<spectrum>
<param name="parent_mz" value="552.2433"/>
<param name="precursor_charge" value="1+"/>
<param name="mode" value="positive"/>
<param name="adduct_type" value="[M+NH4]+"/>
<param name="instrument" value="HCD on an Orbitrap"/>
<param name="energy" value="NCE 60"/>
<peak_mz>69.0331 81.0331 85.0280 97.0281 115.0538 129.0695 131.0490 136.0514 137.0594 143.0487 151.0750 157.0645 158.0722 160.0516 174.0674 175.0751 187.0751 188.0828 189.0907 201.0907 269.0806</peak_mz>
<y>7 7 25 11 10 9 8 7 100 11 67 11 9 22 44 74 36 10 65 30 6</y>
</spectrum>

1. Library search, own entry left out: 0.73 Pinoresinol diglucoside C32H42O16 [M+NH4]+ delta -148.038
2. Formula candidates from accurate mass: C17H40ClN8O3PS2 (+0.7 ppm), C27H34O11 (-1.2 ppm), C21H43O9PS2 (+1.6 ppm), C16H30F4N10O4S (-2.5 ppm), C18H37Cl2FN8O3S (+4.6 ppm); 213 CHNOPSFCl formulas within 5 ppm
3. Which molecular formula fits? C27H34O11
4. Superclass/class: Lignan glycosides
5. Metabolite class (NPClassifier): Shikimates and Phenylpropanoids > Lignans
6. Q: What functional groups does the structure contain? alcohol, methoxy, glycoside, benzene ring
7. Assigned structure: C1OC(c2ccc(OC3OC(CO)C(O)C(O)C3O)c(OC)c2)C2COC(c3ccc(OC)c(OC)c3)C12
8. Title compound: Phillyrin
9. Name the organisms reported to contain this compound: Forsythia suspensa, Phillyrea latifolia and 9 more
